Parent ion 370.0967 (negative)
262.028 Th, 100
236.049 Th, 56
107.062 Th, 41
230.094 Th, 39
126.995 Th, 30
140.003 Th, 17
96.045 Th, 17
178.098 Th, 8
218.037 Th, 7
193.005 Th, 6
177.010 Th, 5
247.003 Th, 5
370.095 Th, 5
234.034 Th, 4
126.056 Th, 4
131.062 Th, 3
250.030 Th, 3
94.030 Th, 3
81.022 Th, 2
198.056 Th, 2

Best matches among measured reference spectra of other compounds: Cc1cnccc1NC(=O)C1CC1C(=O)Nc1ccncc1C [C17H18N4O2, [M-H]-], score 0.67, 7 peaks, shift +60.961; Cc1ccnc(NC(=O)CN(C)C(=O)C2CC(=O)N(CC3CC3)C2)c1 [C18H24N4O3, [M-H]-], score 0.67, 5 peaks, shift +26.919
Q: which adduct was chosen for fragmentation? [M-H]-
Elemental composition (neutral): C19H18ClN3O3
Which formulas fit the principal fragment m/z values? 262.028 C13H9ClNO3-; 236.049 C12H11ClNO2-; 107.062 C6H7N2-
Functional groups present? amide; benzene ring; pyridine; aryl chloride
In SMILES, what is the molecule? Cc1ccnc(NC(=O)CN(C)C(=O)C2=Cc3cc(Cl)ccc3OC2)c1
Which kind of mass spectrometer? Bruker timsTOF Pro 2
Energy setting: stepped 20/40/60 eV
CCS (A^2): 191.2
